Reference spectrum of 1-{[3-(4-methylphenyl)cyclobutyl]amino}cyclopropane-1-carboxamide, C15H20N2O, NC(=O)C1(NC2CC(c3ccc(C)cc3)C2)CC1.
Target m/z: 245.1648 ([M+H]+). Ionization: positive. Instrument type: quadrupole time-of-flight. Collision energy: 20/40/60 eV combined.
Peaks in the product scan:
# Medium (5-30%)
77.040 [C6H5+] 91.055 [C7H7+] 115.055 [C9H7+] 117.071 [C9H9+] 128.063 [C10H8+] 129.071 [C10H9+] 130.078 [C10H10+] 143.085 [C11H11+] 158.097 [C11H12N+] 200.144 [C14H18N+]
# Tall (30-100%)
105.071 [C8H9+] 145.102 [C11H13+]
Ion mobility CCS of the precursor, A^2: 162.6
